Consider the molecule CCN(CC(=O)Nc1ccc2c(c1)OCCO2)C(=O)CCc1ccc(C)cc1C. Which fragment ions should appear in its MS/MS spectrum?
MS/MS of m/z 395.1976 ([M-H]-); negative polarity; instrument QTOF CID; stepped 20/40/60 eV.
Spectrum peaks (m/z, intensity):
Short, <5%: 94.028 / 121.017 / 122.025 / 147.032
Medium, 5-30%: 205.098 / 244.135
Tall, >30%: 149.012 / 207.077 / 235.109 / 395.197
Collision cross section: 214.5
